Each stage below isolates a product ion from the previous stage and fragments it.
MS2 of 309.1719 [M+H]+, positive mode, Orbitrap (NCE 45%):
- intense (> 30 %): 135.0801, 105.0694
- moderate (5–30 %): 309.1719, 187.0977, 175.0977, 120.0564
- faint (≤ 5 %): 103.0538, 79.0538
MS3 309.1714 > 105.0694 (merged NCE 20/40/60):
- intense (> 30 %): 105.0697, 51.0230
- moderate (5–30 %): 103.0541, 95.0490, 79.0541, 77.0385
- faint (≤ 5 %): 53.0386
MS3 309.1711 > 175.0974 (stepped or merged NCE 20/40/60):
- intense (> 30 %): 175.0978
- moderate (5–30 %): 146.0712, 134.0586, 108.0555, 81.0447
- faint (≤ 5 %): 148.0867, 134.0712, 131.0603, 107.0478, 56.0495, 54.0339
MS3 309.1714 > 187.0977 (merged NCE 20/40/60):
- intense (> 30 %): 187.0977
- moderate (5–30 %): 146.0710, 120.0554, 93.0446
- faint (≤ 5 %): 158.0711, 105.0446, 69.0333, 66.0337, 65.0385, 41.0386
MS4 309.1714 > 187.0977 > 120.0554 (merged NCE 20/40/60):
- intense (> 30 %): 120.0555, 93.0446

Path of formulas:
C18H21N4O+ -(C10H12N4O)-> C8H9+
C18H21N4O+ -(C9H10O)-> C9H11N4+
C18H21N4O+ -(C8H10O)-> C10H11N4+ -(C4H5N)-> C6H6N3+
formula	C18H20N4O
smiles	COc1cccc(CCNc2nccn3nc(C4CC4)cc23)c1
